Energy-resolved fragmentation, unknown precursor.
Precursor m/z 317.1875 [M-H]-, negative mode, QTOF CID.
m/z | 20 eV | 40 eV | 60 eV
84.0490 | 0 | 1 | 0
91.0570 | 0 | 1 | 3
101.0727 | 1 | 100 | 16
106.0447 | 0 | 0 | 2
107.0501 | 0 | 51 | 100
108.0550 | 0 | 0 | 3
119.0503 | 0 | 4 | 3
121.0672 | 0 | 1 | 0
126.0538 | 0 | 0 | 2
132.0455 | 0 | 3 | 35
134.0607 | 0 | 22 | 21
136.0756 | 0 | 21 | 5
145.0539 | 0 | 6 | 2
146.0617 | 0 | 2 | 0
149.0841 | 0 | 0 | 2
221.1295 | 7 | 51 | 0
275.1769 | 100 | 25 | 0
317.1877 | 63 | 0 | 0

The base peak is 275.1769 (C16H23N2O2-) when the collision energy is low and 107.0501 (C7H7O-) when it is high.
1. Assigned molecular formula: C18H26N2O3
2. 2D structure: CC(=O)NC(C)(C)C(=O)NCc1ccc(C)cc1OCC1CC1
